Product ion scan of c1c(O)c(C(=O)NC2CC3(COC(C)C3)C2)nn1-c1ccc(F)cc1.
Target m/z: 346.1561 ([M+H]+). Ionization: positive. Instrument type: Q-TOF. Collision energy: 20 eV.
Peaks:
LOW ABUNDANCE [up to 5%]: m/z 79.0544 [C6H7+] 83.0858 [C6H11+] 95.0853 [C7H11+] 111.0806 [C7H11O+] 112.1125 [C7H14N+] 140.1074 [C8H14NO+] 239.1197
LESS ABUNDANT [5 to 30%]: m/z 81.0701 [C6H9+] 107.0858 [C8H11+] 125.0959 [C8H13O+] 168.1026 222.0684 [C10H9FN3O2+]
ABUNDANT [over 30%]: m/z 182.0981 205.0411 [C10H6FN2O2+] 346.1571 [C18H21FN3O3+]
Collision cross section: 191.0
